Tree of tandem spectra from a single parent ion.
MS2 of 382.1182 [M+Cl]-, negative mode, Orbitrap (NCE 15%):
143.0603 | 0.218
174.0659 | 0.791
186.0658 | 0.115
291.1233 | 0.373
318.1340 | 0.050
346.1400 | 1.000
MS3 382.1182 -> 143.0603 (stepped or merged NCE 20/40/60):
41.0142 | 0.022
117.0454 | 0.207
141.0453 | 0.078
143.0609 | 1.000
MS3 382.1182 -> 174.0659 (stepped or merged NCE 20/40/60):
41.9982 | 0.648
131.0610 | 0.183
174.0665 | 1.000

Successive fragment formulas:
C18H17ClN7O- -(C9H10ClN5O)-> C9H7N2-
Formula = C18H17N7O
Smiles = O=C(NCCc1nc2ccccc2[nH]1)C(c1ccccc1)n1cnnn1
